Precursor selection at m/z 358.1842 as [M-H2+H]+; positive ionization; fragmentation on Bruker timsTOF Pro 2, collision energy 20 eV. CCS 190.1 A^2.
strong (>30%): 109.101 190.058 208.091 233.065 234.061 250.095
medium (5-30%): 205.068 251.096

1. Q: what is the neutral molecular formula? C16H24F3N5O
2. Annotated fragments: 233.065 C8H8F3N4O+, 205.068 C7H8F3N4+, 190.058 C7H7F3N3+, 109.101 C8H13+
3. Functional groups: urea; pyrimidine; trifluoromethyl
4. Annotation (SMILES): CC1(C)CCCN(C(=O)NCCNc2nccc(C(F)(F)F)n2)CC1
